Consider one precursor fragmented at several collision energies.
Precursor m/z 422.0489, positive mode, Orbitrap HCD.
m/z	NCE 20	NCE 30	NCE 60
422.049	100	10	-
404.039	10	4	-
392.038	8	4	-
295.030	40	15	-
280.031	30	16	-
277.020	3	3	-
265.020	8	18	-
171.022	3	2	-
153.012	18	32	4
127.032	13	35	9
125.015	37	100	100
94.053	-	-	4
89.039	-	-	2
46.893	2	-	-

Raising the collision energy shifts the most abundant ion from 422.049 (C19H18Cl2N3O2S+) to 125.015 (C7H6Cl+).
How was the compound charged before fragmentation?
[M+H]+
Composition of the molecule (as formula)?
C19H17Cl2N3O2S
Any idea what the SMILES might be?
O=C(CSc1ncc(CO)n1Cc1ccc(Cl)cc1)Nc1cccc(Cl)c1
